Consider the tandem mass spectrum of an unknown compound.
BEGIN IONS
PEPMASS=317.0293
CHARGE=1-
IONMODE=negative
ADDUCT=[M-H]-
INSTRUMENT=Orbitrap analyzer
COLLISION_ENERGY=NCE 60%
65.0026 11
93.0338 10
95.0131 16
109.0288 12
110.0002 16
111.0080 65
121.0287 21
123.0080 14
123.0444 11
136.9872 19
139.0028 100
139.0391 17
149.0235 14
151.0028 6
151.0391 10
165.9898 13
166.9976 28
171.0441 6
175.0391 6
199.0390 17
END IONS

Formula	C15H10O8
Groups	phenol, benzene ring
Smiles	O=c1c(O)c(-c2ccc(O)c(O)c2)oc2c(O)c(O)cc(O)c12
Name	Gossypetin
Reported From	Haldina cordifolia, Rhodiola rosea, Millettia zechiana, Lotus corniculatus and others
